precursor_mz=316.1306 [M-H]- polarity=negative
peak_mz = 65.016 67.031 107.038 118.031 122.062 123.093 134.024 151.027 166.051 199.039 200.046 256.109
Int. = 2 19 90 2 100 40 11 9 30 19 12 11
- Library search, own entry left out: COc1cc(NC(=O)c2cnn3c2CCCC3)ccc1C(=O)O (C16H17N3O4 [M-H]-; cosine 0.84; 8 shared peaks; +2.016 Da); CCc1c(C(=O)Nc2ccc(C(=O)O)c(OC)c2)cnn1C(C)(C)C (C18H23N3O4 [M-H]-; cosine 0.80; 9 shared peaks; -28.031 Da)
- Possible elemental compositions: C16H19N3O4 (+1.0 ppm), C9H16F5N7 (-2.7 ppm), C19H18F3N (-4.0 ppm), C10H20N7O3P (+4.3 ppm), C14H16FN7O (-6.8 ppm); 41 CHNOPSFCl formulas within 10 ppm
- Identify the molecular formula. C16H19N3O4
- Substructure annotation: carboxylic acid; amide; methoxy; benzene ring; pyrazole
- Which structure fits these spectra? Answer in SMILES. COc1cc(NC(=O)c2cnn(C(C)(C)C)c2)ccc1C(=O)O
- MS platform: Bruker timsTOF Pro 2
- Energy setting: 40 eV
- Collision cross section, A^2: 186.2
